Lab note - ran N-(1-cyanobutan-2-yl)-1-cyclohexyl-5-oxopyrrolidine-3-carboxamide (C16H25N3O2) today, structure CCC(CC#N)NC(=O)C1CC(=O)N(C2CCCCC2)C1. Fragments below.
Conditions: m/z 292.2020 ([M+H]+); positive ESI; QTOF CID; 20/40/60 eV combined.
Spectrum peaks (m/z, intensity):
72.0448	3	C3H6NO+
82.0291	3	C4H4NO+
82.0653	12	C5H8N+
83.0856	8	C6H11+
84.0447	11	C4H6NO+
99.0922	3	C5H11N2+
100.0400	18	C4H6NO2+
112.0404	5	C5H6NO2+
112.1127	36	C7H14N+
140.0713	3	C7H10NO2+
163.0868	6	C9H11N2O+
181.0980	33	C9H13N2O2+
210.1244	100	C10H16N3O2+
292.2015	40	C16H26N3O2+
Ion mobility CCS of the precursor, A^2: 170.7
